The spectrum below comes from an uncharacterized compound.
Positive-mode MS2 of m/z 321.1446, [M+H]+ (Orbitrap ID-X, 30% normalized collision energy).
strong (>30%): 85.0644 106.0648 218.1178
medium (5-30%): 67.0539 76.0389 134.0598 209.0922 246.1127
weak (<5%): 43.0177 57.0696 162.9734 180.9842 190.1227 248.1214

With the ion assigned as [M+H]+, the free molecule has mass 321.1446 - 1.0073 = 320.1373.
Of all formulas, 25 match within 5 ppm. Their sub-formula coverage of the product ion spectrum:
C16H20N2O5 +0.3 ppm, 63%
C9H20N8O3S -1.8 ppm, 60%
C10H21N6O4P +3.5 ppm, 63%
Tie-break: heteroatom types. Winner C16H20N2O5 (+0.3 ppm, RDBE 8); runner-up C10H21N6O4P needs more element kinds.
So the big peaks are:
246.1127 C14H16NO3+, loss of glycine (C2H5NO2)
218.1178 C13H16NO2+, loss of C3H5NO3
209.0922 C10H13N2O3+, loss of C6H8O2
134.0598 C8H8NO+, loss of C8H13NO4
106.0648 C7H8N+, loss of C9H13NO5
85.0644 C5H9O+, loss of C11H12N2O4
76.0389 C2H6NO2+, loss of C14H15NO3
67.0539 C5H7+, loss of C11H14N2O5
57.0696 C4H9+, loss of C12H12N2O5; butyl cation
Here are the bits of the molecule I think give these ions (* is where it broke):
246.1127 *C(=O)Cc1ccc(NC(=O)C2CCCCO2)cc1
218.1178 *Cc1ccc(NC(=O)C2CCCCO2)cc1
209.0922 *Nc1ccc(CC(=O)NCC(=O)O)cc1
106.0648 *Cc1ccc(N*)cc1
Solution: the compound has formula C16H20N2O5 and SMILES O=C(O)CNC(=O)Cc1ccc(NC(=O)C2CCCCO2)cc1.
